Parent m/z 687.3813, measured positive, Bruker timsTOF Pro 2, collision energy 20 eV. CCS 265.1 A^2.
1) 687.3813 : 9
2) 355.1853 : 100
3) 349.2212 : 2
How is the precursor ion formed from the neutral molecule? [2M+Na]+. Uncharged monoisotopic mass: 332.1961. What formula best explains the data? C16H24N6O2.
